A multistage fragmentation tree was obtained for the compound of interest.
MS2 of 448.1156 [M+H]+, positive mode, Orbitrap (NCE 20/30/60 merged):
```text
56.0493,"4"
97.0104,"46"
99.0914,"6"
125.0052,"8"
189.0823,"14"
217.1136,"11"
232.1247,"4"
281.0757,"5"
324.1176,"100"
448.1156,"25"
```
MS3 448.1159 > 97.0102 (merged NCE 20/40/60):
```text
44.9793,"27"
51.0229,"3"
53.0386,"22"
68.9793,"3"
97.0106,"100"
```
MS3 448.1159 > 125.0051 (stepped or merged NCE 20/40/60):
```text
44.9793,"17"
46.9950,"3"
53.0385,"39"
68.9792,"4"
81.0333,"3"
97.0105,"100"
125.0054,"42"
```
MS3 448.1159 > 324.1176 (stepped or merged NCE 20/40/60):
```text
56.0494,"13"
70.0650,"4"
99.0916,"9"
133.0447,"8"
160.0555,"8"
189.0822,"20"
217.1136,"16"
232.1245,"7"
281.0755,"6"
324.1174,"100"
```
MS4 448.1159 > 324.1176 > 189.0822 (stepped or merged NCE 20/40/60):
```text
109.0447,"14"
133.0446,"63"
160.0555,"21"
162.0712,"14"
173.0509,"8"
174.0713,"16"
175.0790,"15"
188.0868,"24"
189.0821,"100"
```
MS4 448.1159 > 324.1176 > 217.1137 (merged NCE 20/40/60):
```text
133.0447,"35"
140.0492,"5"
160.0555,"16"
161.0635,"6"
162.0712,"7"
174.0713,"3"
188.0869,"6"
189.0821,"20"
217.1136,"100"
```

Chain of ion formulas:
C21H23FN3O3S2+ -(C16H18FN3O3S)-> C5H5S+
C21H23FN3O3S2+ -(C15H18FN3O2S)-> C6H5OS+
C21H23FN3O3S2+ -(C6H4OS)-> C15H19FN3O2S+ -(C4H9NO2S)-> C11H10FN2+
C21H23FN3O3S2+ -(C6H4OS)-> C15H19FN3O2S+ -(C2H5NO2S)-> C13H14FN2+
Which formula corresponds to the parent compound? C21H22FN3O3S2. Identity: 1-{4-[5-(4-FLUOROPHENYL)-4-METHYL-1,1-DIOXIDO-3-ISOTHIAZOLYL]-1,4-DIAZEPAN-1-YL}-2-(3-THIENYL)ETHANONE. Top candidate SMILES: CC1=C(c2ccc(F)cc2)S(=O)(=O)N=C1N1CCCN(C(=O)Cc2ccsc2)CC1.
